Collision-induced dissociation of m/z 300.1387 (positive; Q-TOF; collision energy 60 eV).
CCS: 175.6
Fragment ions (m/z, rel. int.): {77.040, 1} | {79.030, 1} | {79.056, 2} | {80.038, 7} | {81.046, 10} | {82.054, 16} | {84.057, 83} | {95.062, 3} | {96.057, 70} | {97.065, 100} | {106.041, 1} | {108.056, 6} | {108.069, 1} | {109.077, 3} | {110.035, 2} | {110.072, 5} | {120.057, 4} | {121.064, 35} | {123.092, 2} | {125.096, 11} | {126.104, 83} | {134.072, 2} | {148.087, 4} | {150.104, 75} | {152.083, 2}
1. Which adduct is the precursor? [M+H]+
2. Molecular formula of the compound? C13H21N3O3S
3. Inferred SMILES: CCCc1cc(NC(=O)CS(=O)(=O)C2CCCC2)n[nH]1
